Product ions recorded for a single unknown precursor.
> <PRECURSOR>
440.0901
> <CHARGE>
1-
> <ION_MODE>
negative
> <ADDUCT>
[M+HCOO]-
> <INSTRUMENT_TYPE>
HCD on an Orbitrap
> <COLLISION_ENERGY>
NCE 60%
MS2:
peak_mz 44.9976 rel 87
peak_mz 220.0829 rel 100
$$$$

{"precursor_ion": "C18H20Cl2N5O4-", "fragments": "220.0829 C9H10N5O2-", "formula": "C17H19Cl2N5O2", "groups": "amide, benzene ring, pyrrolidine, aryl chloride", "smiles": "Cc1nnc(CNC(=O)C2CCCN2C(=O)c2cc(Cl)ccc2Cl)n1C"}
